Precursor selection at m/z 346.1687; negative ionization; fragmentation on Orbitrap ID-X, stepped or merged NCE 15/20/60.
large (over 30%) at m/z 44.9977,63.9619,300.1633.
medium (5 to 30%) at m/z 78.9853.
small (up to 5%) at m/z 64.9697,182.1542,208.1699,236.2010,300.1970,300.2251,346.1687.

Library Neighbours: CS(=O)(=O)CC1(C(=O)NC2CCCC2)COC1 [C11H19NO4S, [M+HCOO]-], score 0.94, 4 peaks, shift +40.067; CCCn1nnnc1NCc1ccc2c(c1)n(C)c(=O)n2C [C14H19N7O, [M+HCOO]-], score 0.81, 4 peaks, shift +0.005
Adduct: [M+HCOO]-
Candidate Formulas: C16H20FN5 (+0.7 ppm), C15H27NO3S (-2.2 ppm), C8H24FN7O2S (+2.9 ppm), C13H21F2N5O (-3.1 ppm); 5 CHNOPSFCl formulas within 5 ppm
Formula: C15H27NO3S
Precursor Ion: C16H28NO5S-
Smiles: CCCCC1CCC(C(=O)NC2CCS(=O)(=O)C2)CC1
Name: 4-butyl-N-(1,1-dioxidotetrahydro-3-thienyl)cyclohexanecarboxamide
